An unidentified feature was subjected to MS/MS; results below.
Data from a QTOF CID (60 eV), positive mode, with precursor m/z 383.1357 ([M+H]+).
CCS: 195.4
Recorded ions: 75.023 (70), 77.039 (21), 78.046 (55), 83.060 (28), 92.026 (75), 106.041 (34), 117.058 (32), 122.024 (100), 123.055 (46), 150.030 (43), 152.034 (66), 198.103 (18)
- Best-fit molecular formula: C19H18N4O5
- Which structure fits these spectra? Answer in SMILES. O=[N+]([O-])c1ccc(OCC(=O)Nc2c(C)n(C)n(-c3ccccc3)c2=O)cc1
